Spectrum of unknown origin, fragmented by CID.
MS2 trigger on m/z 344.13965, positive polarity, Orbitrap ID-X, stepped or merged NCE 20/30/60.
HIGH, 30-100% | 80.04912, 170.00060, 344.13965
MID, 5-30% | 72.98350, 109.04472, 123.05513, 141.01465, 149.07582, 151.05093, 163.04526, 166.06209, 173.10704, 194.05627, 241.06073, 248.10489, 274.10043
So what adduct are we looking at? [M+H]+
Candidate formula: C18H18FN3O3
Putative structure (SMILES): O=C(C(c1ccc(F)cc1)C1CC1)N1CCc2c([nH]c(=O)[nH]c2=O)C1
